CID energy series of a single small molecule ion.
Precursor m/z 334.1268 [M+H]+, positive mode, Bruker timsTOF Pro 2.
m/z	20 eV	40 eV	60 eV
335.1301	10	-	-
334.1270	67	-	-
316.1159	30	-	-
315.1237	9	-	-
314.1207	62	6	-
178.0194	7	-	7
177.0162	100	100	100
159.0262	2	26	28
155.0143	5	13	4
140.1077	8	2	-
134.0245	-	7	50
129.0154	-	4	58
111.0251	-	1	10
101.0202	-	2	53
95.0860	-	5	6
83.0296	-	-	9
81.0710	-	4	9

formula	C15H18F3NO4
smiles	Cc1occ(C(F)(F)F)c1C(=O)N1CCCC(CC(=O)O)CC1
